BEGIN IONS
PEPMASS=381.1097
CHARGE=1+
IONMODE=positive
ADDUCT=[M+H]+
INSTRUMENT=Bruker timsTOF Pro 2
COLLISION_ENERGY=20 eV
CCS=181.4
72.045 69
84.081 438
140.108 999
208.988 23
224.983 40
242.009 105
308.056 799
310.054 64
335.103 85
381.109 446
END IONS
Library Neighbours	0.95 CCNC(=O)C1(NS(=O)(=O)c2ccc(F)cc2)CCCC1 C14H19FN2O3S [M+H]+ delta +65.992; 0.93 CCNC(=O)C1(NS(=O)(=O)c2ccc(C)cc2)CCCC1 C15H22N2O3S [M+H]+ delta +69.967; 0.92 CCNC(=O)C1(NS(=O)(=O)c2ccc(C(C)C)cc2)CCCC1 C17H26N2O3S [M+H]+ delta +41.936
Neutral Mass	380.1018
Formula	C15H19F3N2O4S
Fragments	308.056 C12H13F3NO3S+; 140.108 C8H14NO+; 84.081 C5H10N+
Smiles	FC(F)(F)Oc1ccc(S(=O)(=O)NC2(C(=O)NCC)CCCC2)cc1
